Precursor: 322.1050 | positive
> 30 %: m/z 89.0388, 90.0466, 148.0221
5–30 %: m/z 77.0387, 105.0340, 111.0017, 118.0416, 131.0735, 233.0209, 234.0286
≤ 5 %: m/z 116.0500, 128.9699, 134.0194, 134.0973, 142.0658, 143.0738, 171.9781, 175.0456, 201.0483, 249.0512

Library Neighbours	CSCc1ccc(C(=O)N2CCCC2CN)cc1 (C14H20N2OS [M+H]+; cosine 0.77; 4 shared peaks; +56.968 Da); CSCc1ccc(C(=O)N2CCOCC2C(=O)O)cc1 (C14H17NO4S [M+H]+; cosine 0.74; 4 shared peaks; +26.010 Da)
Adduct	[M+H]+
Candidate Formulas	C12H20NO7P (0.0 ppm), C8H17F2N3O8 (-2.0 ppm), C15H19N3OS2 (+2.4 ppm), C23H12FN (+7.3 ppm), C11H17ClFN5O3 (-8.3 ppm); 63 CHNOPSFCl formulas within 10 ppm
Formula	C15H19N3OS2
Groups	amide, tertiary amine, thioether, benzene ring, thiazole
Smiles	CSc1sc(NC(=O)c2ccc(CN(C)C)cc2)nc1C
Name	4-[(dimethylamino)methyl]-N-[4-methyl-5-(methylsulfanyl)-1,3-thiazol-2-yl]benzamide
Instrument	Bruker timsTOF Pro 2
Collision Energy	60 eV
Ccs	187.8
